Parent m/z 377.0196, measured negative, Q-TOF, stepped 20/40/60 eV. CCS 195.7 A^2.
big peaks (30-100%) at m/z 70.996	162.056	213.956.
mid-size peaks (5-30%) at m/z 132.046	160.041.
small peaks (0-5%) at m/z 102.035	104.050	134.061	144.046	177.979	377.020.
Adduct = [M-H]-
Neutral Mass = 378.0263
Candidate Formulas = C17H15ClN2O2S2 (+1.4 ppm), C14H8ClFN6O4 (-2.9 ppm), C11H11FN4O8S (-3.4 ppm), C15H4ClFN10 (-6.4 ppm); 206 CHNOPSFCl formulas within 10 ppm
Formula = C17H15ClN2O2S2
Fragments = 213.956 C8H5ClNS2-; 162.056 C9H8NO2-; 132.046 C8H6NO-
Groups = amide; alcohol; benzene ring; thiophene; thiazole; aryl chloride
Smiles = Cc1nc(-c2ccc(Cl)s2)sc1C(=O)NCc1cccc(CO)c1
Name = 2-(5-chlorothiophen-2-yl)-N-{[3-(hydroxymethyl)phenyl]methyl}-4-methyl-1,3-thiazole-5-carboxamide
